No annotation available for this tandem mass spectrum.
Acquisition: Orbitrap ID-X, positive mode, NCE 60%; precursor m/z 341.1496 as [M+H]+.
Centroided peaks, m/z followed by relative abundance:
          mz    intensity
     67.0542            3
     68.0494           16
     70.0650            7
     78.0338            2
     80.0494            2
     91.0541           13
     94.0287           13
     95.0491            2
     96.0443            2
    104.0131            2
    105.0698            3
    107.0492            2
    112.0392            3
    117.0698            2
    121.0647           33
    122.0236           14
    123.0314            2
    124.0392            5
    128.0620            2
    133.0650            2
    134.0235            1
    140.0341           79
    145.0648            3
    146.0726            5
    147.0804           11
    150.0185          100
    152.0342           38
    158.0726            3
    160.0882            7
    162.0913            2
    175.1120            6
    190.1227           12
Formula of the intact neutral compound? C19H20N2O4
Structure, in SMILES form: COc1cccc(CC2CCCN2C(=O)c2cncc(C(=O)O)c2)c1
